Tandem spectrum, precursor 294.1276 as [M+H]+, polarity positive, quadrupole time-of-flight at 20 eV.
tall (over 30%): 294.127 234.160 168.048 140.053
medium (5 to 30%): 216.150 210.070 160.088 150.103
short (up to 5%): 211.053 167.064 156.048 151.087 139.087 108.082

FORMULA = C14H19N3O2S
SMILES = CC(C)(C)c1nc(Cn2c3c(sc2=O)CCCC3)no1
